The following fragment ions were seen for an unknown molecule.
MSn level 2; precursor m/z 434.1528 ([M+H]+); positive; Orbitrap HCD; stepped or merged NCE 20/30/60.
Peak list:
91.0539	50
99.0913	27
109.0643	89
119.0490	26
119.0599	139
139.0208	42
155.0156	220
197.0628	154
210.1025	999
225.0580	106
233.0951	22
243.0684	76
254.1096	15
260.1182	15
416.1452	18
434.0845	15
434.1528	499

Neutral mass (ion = [M+H]+): 434.1528 - 1.0073 = 433.1455 Da.
Accurate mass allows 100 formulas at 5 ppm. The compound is C24H23N3O3S (-1.1 ppm, 15 rings plus double bonds).
Formulas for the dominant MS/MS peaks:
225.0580 C11H13O3S+, loss of C13H11N3
210.1025 C13H12N3+, loss of C11H12O3S
197.0628 C10H13O2S+, loss of C14H11N3O
155.0156 C7H7O2S+, loss of C17H17N3O
139.0208 C7H7OS+, loss of C17H17N3O2
119.0599 C7H7N2+, loss of C17H17NO3S
91.0539 C7H7+, loss of C17H17N3O3S
Answer: C24H23N3O3S, Cc1ccc(S(=O)(=O)CCCC(=O)Nc2ccccc2-c2nc3ccccc3[nH]2)cc1
